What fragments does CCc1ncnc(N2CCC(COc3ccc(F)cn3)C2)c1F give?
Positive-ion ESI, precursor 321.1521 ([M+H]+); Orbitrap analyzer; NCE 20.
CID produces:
154.0772:5 192.1494:11 208.1243:16 321.1519:100
